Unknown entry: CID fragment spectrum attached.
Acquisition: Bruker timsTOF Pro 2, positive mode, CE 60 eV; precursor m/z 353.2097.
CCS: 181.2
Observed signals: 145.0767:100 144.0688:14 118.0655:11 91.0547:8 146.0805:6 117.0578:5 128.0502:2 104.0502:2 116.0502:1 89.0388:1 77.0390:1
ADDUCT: [M+H]+
FRAGMENTS: 145.0767 C9H9N2+; 144.0688 C9H8N2+; 118.0655 C8H8N+; 117.0578 C8H7N+; 91.0547 C7H7+
FORMULA: C19H24N6O
GROUPS: lactam; secondary amine; benzene ring; imidazole
SMILES: CN1C(=O)CC(CNCc2ccc3c(c2)ncn3C)C1c1nccn1C
